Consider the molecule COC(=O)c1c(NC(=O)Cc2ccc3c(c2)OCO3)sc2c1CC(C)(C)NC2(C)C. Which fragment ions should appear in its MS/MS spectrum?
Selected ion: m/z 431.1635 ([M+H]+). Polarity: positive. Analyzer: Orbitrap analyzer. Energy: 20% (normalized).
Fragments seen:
| Mass | RelativeIntensity |
| ---: | ---: |
| 374.1050 | 999 |
| 58.0647 | 492 |
| 212.0734 | 110 |
